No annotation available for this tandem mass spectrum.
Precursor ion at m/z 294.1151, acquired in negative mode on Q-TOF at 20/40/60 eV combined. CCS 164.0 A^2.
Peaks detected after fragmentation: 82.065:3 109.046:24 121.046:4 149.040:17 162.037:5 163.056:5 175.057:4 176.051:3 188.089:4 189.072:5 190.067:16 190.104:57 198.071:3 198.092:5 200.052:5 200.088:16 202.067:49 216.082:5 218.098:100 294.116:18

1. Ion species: [M-H]-
2. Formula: C15H18FNO4
3. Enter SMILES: COCC1(C(=O)O)CCCN1C(=O)c1cc(F)ccc1C
4. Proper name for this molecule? 1-(5-fluoro-2-methylbenzoyl)-2-(methoxymethyl)pyrrolidine-2-carboxylic acid
